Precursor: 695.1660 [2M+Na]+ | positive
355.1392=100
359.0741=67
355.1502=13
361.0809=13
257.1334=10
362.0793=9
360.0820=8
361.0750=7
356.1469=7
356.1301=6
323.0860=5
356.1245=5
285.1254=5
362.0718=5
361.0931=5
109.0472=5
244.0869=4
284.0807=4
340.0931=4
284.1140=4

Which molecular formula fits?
C16H17ClN2O4
Which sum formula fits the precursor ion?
C32H34Cl2N4NaO8+
Can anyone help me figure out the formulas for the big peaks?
284.0807 C15H16ClNNaO+
Functional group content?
amide; alcohol; benzene ring; piperidine; furan; aryl chloride
Which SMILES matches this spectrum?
NC(=O)CC1(O)CCCN(C(=O)c2cc3cc(Cl)ccc3o2)C1
Instrument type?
Bruker timsTOF Pro 2
Which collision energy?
20/40/60 eV combined
